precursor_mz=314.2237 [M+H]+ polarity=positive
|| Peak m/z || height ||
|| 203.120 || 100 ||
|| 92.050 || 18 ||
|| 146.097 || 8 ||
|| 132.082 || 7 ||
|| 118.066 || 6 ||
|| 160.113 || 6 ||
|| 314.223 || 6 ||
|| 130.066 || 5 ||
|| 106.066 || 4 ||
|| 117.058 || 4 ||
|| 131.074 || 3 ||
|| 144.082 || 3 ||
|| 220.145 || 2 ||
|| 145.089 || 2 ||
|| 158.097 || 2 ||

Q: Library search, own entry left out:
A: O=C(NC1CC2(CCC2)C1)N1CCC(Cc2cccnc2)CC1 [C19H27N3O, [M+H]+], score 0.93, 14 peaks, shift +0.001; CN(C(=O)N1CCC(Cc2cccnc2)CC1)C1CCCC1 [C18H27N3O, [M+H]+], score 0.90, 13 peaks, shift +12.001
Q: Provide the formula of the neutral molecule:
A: C19H27N3O
Q: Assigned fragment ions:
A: 203.120 C12H15N2O+; 146.097 C10H12N+; 92.050 C6H6N+
Q: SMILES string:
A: O=C(NC1CC1C1CCC1)N1CCC(Cc2cccnc2)CC1
Q: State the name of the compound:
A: rac-N-[(1R,2S)-2-cyclobutylcyclopropyl]-4-[(pyridin-3-yl)methyl]piperidine-1-carboxamide
Q: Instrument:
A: Bruker timsTOF Pro 2
Q: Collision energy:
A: stepped 20/40/60 eV
